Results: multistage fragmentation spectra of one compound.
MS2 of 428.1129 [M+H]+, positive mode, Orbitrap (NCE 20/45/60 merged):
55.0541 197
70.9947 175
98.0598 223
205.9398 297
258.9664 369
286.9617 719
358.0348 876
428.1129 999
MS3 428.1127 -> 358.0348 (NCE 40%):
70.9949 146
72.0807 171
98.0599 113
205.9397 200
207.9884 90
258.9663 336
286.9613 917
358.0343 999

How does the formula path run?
C18H26N3O3S3+ -(C5H10)-> C13H16N3O3S3+
Formula: C18H25N3O3S3
Smiles: CCC(C)(C)NS(=O)(=O)c1cc(-c2nc(C)c(C(=O)N3CCCC3)s2)cs1
Name: 4-[4-METHYL-5-(PYRROLIDINE-1-CARBONYL)-1,3-THIAZOL-2-YL]-N-(2-METHYLBUTAN-2-YL)THIOPHENE-2-SULFONAMIDE
